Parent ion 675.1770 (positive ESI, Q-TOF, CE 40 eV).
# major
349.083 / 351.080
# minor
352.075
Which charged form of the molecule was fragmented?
[2M+Na]+
How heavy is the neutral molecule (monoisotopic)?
326.0934
Formula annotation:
C17H15ClN4O
